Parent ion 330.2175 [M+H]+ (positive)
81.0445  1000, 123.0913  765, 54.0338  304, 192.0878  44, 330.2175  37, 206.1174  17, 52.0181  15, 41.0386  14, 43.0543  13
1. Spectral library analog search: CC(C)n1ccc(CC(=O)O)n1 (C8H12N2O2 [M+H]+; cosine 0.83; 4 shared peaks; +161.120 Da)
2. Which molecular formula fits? C19H27N3O2
3. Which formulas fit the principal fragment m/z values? 123.0913 C7H11N2+; 81.0445 C4H5N2+; 54.0338 C3H4N+
4. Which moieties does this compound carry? methoxy, tertiary amine, benzene ring, pyrazole
5. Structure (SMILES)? COc1cc2c(cc1OC)CCN(Cc1cnn(C(C)C)c1)CC2
6. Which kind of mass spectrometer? Orbitrap ID-X, MSn scans merged into one pseudo-MS2
7. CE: NCE 20/30/40/60 merged
